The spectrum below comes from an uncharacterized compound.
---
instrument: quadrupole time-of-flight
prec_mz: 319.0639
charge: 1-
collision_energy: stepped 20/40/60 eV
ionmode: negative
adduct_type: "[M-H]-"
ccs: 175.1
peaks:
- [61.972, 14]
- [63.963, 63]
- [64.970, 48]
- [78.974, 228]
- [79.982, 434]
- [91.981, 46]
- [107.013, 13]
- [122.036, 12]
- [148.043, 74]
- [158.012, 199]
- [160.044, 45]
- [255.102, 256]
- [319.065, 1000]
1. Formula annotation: C11H17ClN4O3S
2. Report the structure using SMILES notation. COc1ncc(Cl)c(N2CC(C)C(CS(N)(=O)=O)C2)n1
